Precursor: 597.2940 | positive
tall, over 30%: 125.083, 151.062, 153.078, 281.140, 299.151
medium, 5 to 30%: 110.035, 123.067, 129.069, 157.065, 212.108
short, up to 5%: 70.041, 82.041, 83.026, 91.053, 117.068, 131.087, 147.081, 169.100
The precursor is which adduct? [2M+H]+. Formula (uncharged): C16H18N4O2. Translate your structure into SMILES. O=C(N1CCn2cnnc2C1)C1(O)CCc2ccccc2C1. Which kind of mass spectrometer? Bruker timsTOF Pro 2. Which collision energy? 60 eV. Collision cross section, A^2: 232.2.
